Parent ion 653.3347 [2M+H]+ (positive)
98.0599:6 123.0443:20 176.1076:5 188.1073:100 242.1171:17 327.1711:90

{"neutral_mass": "326.1630", "formula": "C19H22N2O3", "fragments": "327.1711 C19H23N2O3+, 188.1073 C12H14NO+, 123.0443 C7H7O2+", "smiles": "CCc1occc1C(=O)NCc1ccc(CN2CCCC2=O)cc1", "instrument": "Bruker timsTOF Pro 2", "collision_energy": "stepped 20/40/60 eV", "ccs": "242.2"}
